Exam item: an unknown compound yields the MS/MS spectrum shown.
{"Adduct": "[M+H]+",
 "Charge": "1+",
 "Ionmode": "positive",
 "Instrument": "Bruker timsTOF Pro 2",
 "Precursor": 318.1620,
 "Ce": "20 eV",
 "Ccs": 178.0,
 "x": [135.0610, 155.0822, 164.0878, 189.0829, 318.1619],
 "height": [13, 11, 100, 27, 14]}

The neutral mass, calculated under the [M+H]+ assumption, is 318.1620 - 1.0073 = 317.1547 Da.
Accurate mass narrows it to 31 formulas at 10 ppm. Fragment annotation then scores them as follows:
C8H22F2N7O2P +2.1 ppm, 93%
C17H20FN3O2 +2.4 ppm, 100%
C10H17F2N9O +7.3 ppm, 93%
m/z 155.0822 -> C7H11N2O2+ (from C17H20FN3O2); no match within C10H17F2N9O.
Best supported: C17H20FN3O2, mass error +2.4 ppm, RDBE 9.
Fragment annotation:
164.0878 C10H11FN+, loss of C7H10N2O2
155.0822 C7H11N2O2+, loss of C10H10FN
135.0610 C9H8F+, loss of C8H13N3O2
Fragment-to-structure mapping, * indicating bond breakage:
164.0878 *CNC1(c2ccccc2F)CC1
155.0822 *c1nnc(C2CCCOC2)o1
135.0610 *C1(c2ccccc2F)CC1
Note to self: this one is Fc1ccccc1C1(NCc2nnc(C3CCCOC3)o2)CC1, C17H20FN3O2.
